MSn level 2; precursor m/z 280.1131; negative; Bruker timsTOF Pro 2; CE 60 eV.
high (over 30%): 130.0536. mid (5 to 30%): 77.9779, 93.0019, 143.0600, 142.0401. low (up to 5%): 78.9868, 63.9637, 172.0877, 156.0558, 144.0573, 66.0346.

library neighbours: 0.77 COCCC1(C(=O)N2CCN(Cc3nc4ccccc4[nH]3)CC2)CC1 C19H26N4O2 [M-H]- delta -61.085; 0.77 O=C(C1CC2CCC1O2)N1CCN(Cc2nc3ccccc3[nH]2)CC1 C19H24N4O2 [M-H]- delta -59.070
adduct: [M-H]-
candidate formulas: C13H16F5N (+0.3 ppm), C11H13F2N7 (+1.2 ppm), C13H19N3O2S (+2.1 ppm), C10H17F2N3O4 (+5.9 ppm); 21 CHNOPSFCl formulas within 10 ppm
formula: C13H19N3O2S
precursor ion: C13H18N3O2S-
fragments: 143.0600 C9H7N2-; 142.0401 C8H4N3-; 130.0536 C8H6N2-; 93.0019 C2H5O2S-; 78.9868 CH3O2S-; 77.9779 CH2O2S-; 63.9637 O2S-
smiles: CCN(CCS(C)(=O)=O)Cc1ccc2cn[nH]c2c1
name: ethyl[(1H-indazol-6-yl)methyl](2-methanesulfonylethyl)amine
